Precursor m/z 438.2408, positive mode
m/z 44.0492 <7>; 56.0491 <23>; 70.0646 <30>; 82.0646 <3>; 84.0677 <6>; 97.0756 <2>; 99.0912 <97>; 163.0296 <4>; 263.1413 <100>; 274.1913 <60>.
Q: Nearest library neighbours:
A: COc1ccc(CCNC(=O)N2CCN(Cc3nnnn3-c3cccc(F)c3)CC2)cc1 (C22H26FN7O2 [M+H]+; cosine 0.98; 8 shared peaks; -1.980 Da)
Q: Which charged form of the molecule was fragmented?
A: [M+H]+
Q: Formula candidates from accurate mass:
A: C23H28FN7O (-0.9 ppm), C28H30F3N (+1.1 ppm), C15H35N9O2S2 (-4.6 ppm); 47 CHNOPSFCl formulas within 5 ppm
Q: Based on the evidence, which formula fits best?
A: C23H28FN7O
Q: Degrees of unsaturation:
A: 13
Q: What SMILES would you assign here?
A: CC(C)(C)c1ccc(NC(=O)N2CCN(Cc3nnnn3-c3ccc(F)cc3)CC2)cc1
Q: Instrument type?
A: Orbitrap ID-X
Q: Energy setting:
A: merged NCE 15/20/60
